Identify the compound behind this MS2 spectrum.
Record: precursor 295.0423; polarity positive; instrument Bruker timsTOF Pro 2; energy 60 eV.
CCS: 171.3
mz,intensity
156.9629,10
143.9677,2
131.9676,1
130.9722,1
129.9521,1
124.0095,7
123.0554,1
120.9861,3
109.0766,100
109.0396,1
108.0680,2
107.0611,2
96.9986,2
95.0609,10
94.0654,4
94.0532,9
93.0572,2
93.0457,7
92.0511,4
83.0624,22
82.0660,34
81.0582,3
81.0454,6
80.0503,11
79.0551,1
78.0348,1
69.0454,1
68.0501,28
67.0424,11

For [M+H]+ the neutral molecule weighs 295.0423 - 1.0073 = 294.0350.
67 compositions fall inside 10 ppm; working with C12H11ClN4OS (+2.8 ppm; RDBE 9).
Product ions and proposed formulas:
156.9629 C5H2ClN2S+, loss of C7H10N2O
109.0766 C6H9N2+, loss of C6H3ClN2OS
95.0609 C5H7N2+, loss of C7H5ClN2OS
94.0532 C5H6N2+, loss of C7H6ClN2OS
80.0503 C5H6N+, loss of C7H6ClN3OS
Each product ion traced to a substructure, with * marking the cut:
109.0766 *C(C)c1cnn(C)c1
Record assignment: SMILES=CC(c1cnn(C)c1)c1nc(-c2ccsc2Cl)no1; formula=C12H11ClN4OS
Stereo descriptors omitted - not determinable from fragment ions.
